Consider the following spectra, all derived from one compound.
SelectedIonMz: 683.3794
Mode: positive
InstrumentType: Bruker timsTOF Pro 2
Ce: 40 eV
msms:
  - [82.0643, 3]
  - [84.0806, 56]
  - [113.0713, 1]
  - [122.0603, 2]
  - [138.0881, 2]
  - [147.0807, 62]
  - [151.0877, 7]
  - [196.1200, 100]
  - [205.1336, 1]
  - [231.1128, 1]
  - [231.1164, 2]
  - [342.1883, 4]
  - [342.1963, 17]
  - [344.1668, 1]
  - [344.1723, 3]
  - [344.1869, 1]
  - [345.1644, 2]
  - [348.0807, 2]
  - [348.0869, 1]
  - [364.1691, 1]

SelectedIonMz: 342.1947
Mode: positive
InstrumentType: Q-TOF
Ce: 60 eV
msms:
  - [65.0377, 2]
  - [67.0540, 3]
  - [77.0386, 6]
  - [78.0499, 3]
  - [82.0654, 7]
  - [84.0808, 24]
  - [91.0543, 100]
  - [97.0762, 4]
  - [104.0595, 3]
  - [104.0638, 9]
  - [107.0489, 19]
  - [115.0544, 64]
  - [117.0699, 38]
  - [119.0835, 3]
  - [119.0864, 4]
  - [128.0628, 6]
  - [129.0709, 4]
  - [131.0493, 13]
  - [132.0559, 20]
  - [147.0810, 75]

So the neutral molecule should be 341.1861 from 683.3794 as [2M+H]+, 341.1874 from 342.1947 as [M+H]+.
- Proposed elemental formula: C18H23N5O2
- Which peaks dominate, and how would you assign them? from the [2M+H]+ precursor, 196.1200 C8H14N5O+, 147.0807 C10H11O+, 84.0806 C5H10N+
- What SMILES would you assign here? COc1cccc2c1CCC2NC(=O)c1cn(C2CCNCC2)nn1
- What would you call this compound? N-(4-methoxy-2,3-dihydro-1H-inden-1-yl)-1-(piperidin-4-yl)-1H-1,2,3-triazole-4-carboxamide
